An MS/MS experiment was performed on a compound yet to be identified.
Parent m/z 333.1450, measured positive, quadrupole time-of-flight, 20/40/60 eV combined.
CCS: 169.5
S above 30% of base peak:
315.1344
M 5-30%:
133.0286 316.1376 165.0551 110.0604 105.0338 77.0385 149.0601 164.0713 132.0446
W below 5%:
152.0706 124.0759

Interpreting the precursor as [M+H]+ gives M = 333.1450 - 1.0073, i.e. 332.1377 Da.
60 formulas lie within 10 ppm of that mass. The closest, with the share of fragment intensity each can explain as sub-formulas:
C10H20N8O3S -0.6 ppm, 90%
C17H20N2O5 +1.5 ppm, 90%
C11H21N6O4P +4.6 ppm, 90%
C10H17FN8O4 +6.2 ppm, 90%
Equal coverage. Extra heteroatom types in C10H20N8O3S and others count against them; C17H20N2O5 stands (+1.5 ppm, RDBE 9).
Interpretation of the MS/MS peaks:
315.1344 C17H19N2O4+, loss of water (H2O)
165.0551 C9H9O3+, loss of C8H12N2O2
149.0601 C9H9O2+, loss of C8H12N2O3
133.0286 C8H5O2+, loss of C9H16N2O3
110.0604 C6H8NO+, loss of C11H13NO4
105.0338 C7H5O+, loss of C10H16N2O4; benzoyl
77.0385 C6H5+, loss of C11H16N2O5; phenyl
Fragment-to-structure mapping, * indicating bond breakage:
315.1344 *C(=O)c1cc(CNC(=O)CCc2c(C)noc2C)ccc1OC
165.0551 *Cc1ccc(OC)c(C(=O)O)c1
149.0601 *Cc1ccc(OC)c(C(*)=O)c1
110.0604 *Cc1c(C)noc1C
Structure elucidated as COc1ccc(CNC(=O)CCc2c(C)noc2C)cc1C(=O)O; its formula is C17H20N2O5.
